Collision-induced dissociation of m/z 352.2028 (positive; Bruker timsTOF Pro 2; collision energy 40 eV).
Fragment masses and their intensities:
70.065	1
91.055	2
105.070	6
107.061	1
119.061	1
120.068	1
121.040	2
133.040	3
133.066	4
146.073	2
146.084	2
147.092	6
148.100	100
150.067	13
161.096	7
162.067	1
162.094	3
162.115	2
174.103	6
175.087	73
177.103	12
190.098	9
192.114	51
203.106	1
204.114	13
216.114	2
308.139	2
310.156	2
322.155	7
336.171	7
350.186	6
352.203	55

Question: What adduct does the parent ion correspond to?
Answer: [M+H]+
Question: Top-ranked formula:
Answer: C21H25N3O2
Question: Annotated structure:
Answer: c1cc(C(=O)NCC2(c3ccccc3OC)CC2)cnc1N1CCCC1
